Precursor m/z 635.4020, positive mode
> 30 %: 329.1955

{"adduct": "[2M+Na]+", "formula": "C16H26N4O2", "instrument": "Bruker timsTOF Pro 2", "collision_energy": "stepped 20/40/60 eV", "ccs": "255.4"}
